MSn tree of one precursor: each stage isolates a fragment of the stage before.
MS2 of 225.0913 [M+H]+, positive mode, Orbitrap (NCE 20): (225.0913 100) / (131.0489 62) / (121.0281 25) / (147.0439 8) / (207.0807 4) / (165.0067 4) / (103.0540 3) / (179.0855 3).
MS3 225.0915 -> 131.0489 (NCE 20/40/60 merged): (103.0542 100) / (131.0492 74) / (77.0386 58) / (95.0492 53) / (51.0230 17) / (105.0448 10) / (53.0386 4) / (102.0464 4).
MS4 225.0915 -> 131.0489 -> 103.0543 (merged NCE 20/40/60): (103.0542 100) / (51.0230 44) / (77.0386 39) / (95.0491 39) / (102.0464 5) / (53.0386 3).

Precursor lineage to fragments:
C15H13O2+ -(C6H6O)-> C9H7O+ -(CO)-> C8H7+
FORMULA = C15H12O2
CLASS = Phenylpropanoids and polyketides > Linear 1,3-diarylpropanoids > Chalcones and dihydrochalcones
SMILES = C(=CC(=O)c1ccc(O)cc1)c1ccccc1
NAME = 4'-Hydroxychalcone
